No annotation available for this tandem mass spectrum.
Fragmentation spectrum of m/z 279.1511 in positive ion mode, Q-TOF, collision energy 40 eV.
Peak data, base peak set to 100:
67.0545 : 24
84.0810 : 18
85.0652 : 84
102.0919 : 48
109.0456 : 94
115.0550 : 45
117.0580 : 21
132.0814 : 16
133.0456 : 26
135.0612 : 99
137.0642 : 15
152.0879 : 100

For [M+H]+ the neutral molecule weighs 279.1511 - 1.0073 = 278.1438.
formula_candidates=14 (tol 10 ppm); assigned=C15H19FN2O2; error=+2.8 ppm; rdbe=7
Given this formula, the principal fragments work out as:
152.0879 C9H11FN+, loss of C6H9NO2
135.0612 C9H8F+, loss of C6H12N2O2
109.0456 C7H6F+, loss of C8H14N2O2; fluorobenzyl
102.0919 C5H12NO+, loss of C10H8FNO
85.0652 C5H9O+, loss of C10H11FN2O
Identity: 3-[2-(2-fluorophenyl)cyclopropyl]-1-[(oxolan-2-yl)methyl]urea, C15H19FN2O2, structure O=C(NCC1CCCO1)NC1CC1c1ccccc1F.
